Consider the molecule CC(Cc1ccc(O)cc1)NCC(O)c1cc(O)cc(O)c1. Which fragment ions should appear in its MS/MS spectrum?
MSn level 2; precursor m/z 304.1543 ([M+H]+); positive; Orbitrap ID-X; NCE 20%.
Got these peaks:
107.0492 | 12% / 135.0805 | 100%
152.0707 | 9% / 164.1071 | 3%
170.0814 | 2% / 286.1439 | 15%
304.1546 | 18%
